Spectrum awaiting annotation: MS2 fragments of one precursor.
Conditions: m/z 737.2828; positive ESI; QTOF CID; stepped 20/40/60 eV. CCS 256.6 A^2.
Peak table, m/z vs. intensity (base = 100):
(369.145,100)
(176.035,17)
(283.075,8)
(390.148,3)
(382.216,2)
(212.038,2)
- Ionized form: [2M+H]+
- Neutral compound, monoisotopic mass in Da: 368.1372
- Can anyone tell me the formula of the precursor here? C40H41N4O10+
- m/z 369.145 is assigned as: C20H21N2O5+
- Top-ranked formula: C20H20N2O5
- rdbe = 12
- What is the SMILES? COc1cc2c(cc1OC)CN(C(=O)c1cccc3c1oc(=O)n3C)CC2
